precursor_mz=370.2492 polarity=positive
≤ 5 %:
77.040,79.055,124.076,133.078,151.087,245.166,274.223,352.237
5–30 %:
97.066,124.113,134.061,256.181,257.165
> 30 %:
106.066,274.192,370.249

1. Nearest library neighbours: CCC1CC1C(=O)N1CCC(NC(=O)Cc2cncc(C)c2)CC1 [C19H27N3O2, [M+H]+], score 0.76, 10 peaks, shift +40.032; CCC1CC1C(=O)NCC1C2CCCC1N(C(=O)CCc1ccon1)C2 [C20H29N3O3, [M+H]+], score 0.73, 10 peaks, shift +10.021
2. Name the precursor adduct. [M+H]+
3. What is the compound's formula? C22H31N3O2
4. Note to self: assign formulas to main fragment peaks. 274.192 C16H24N3O+, 124.113 C8H14N+, 106.066 C7H8N+
5. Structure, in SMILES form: Cc1cnc(C(=O)N2CCC(C3(NC(=O)C4CC4(C)C)CC3)CC2)c(C)c1
6. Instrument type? Bruker timsTOF Pro 2
7. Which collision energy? 20/40/60 eV combined
8. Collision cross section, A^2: 190.1
